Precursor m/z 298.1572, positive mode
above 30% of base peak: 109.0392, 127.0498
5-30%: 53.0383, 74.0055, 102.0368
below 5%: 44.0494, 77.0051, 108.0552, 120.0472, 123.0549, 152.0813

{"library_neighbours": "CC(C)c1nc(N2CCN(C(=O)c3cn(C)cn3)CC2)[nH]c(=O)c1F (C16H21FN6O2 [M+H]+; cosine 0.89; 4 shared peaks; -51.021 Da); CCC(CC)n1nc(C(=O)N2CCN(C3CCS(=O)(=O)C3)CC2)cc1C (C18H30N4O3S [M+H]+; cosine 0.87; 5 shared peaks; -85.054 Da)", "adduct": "[M+H]+", "neutral_mass": "297.1511", "formula": "C14H23N3O2S", "smiles": "CCC(CC)n1nc(C)cc1C(=O)N1CC[S+]([O-])CC1", "instrument": "Orbitrap ID-X", "collision_energy": "60% (normalized)"}
